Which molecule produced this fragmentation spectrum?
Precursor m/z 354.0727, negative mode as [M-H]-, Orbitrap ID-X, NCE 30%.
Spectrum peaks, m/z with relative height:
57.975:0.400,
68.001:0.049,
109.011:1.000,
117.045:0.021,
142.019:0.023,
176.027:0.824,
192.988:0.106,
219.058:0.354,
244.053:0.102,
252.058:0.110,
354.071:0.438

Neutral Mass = 355.0813
Precursor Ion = C18H16N3OS2-
Fragments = 109.011 C6H5S-
Formula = C18H17N3OS2
Rdbe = 12
Groups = amide; thioether; benzene ring
Smiles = CCC(Sc1ccccc1)C(=O)Nc1nnc(-c2ccccc2)s1
